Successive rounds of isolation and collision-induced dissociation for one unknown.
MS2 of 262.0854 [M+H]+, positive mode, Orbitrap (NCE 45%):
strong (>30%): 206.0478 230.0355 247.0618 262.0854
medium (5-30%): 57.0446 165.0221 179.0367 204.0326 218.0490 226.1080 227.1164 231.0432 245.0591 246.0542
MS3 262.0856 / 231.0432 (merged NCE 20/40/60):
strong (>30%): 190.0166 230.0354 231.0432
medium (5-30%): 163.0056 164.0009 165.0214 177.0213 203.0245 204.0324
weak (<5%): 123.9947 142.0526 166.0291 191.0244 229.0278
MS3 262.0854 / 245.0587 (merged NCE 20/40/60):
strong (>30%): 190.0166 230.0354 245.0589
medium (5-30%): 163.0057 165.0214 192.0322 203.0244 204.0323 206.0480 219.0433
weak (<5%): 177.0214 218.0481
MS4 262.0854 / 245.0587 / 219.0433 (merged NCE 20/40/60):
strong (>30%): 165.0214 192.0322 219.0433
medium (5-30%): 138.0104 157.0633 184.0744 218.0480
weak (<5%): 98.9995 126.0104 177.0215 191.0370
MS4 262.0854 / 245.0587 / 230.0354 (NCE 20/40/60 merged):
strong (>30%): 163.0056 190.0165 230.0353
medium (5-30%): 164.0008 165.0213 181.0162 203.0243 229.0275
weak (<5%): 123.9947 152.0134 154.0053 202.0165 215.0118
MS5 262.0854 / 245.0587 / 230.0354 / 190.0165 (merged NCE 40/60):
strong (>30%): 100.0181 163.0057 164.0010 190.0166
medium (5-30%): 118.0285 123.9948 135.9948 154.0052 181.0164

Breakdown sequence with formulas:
C12H13ClN5+, minus CH5N gives C11H8ClN4+
C12H13ClN5+, minus H3N gives C12H10ClN4+, minus C2H2 gives C10H8ClN4+
C12H13ClN5+, minus H3N gives C12H10ClN4+, minus CH3 gives C11H7ClN4+, minus C2H2N gives C9H5ClN3+
- From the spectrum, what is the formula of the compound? C12H12ClN5
- Candidate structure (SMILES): Cn1ncc(-c2nc3cc(Cl)ccc3n2C)c1N
